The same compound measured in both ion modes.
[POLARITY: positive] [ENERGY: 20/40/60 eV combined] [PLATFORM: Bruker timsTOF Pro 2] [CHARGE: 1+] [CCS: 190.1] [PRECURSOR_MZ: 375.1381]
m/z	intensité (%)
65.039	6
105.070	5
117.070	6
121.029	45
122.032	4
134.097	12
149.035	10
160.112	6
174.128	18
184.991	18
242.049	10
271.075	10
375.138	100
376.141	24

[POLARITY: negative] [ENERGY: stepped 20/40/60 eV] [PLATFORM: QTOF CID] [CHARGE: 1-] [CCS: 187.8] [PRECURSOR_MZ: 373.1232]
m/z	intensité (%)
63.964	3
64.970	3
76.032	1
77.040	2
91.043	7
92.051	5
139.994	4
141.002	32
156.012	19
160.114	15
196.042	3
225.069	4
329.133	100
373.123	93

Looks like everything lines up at 374.1308 from 375.1381 as [M+H]+; 374.1305 from 373.1232 as [M-H]- neutral.
Formula: C19H22N2O4S
Fragments: from the [M+H]+ precursor, 242.049 C10H12NO4S+, 184.991 C7H5O4S+, 174.128 C12H16N+, 134.097 C9H12N+, 121.029 C7H5O2+
Smiles: CC(CNS(=O)(=O)c1ccc(C(=O)O)cc1)N1CCc2ccccc2C1
